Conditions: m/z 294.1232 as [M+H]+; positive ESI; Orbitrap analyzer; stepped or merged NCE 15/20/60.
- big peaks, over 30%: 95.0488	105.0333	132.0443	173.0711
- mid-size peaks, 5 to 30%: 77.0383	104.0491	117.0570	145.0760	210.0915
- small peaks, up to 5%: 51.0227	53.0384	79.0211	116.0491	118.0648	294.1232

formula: C17H15N3O2
fragments: 210.0915 C14H12NO+; 173.0711 C10H9N2O+; 145.0760 C9H9N2+; 132.0443 C8H6NO+; 117.0570 C8H7N+; 105.0333 C7H5O+; 104.0491 C7H6N+; 77.0383 C6H5+
smiles: Cc1noc(C(NC(=O)c2ccccc2)c2ccccc2)n1
